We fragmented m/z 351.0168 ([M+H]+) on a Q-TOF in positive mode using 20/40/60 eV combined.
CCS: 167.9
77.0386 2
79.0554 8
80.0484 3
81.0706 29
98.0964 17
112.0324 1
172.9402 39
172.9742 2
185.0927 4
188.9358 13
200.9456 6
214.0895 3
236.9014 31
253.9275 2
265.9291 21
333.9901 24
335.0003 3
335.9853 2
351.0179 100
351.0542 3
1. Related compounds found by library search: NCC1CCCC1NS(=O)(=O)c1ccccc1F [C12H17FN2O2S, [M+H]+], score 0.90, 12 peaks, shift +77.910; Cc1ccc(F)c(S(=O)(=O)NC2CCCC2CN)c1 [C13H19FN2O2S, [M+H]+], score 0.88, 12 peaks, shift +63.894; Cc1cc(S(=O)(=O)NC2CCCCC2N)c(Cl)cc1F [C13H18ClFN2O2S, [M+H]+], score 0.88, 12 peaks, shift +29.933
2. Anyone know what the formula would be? C12H16BrFN2O2S
3. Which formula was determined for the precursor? C12H17BrFN2O2S+
4. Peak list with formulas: 335.0003 C12H15BrFNO2S+, 333.9901 C12H14BrFNO2S+, 265.9291 C7H6BrFNO2S+, 236.9014 C6H3BrFO2S+, 172.9402 C6H3BrF+, 98.0964 C6H12N+, 81.0706 C6H9+, 80.0484 C5H6N+
5. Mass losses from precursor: H3N (ammonia) to 333.9901
6. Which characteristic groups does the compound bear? primary amine; sulfonamide; benzene ring; aryl fluoride; aryl bromide
7. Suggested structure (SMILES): O=S(=O)(NC1CCCC1CN)c1ccc(F)cc1Br
8. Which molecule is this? N-[2-(aminomethyl)cyclopentyl]-2-bromo-4-fluorobenzene-1-sulfonamide
